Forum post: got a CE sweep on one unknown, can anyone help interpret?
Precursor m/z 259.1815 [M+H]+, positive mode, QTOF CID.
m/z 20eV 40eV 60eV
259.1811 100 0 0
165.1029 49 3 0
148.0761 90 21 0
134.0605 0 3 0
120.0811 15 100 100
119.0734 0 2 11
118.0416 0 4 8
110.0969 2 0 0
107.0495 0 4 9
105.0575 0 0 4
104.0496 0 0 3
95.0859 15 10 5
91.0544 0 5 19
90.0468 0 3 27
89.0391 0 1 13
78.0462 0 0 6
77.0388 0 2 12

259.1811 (C16H23N2O+) rules the low-energy spectrum, and 120.0811 (C8H10N+) rules the high-energy one.
Peak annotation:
165.1029 C9H13N2O+; 148.0761 C9H10NO+; 120.0811 C8H10N+; 119.0734 C8H9N+; 95.0859 C7H11+; 91.0544 C7H7+; 90.0468 C7H6+; 89.0391 C7H5+
Formula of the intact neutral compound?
C16H22N2O
Title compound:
4-[({bicyclo[2.2.1]heptan-2-yl}amino)methyl]-N-methylbenzamide
Report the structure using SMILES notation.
CNC(=O)c1ccc(CNC2CC3CCC2C3)cc1
